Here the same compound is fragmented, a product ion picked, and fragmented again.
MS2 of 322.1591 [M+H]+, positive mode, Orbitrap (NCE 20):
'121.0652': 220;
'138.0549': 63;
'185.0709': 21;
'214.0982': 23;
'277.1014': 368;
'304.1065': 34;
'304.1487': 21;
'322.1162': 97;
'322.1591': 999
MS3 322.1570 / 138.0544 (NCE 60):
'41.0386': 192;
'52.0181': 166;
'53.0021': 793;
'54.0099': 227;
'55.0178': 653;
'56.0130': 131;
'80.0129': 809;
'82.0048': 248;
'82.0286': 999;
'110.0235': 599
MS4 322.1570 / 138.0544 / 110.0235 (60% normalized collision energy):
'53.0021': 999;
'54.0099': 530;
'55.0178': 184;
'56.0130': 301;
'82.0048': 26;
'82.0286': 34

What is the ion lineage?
C16H24N3O2S+, minus C9H16N2S gives C7H8NO2+, minus C2H4 gives C5H4NO2+
Formula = C16H23N3O2S
Smiles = Cc1ccc2c(c1)NC(=O)C(CC(=O)NCCCN(C)C)S2
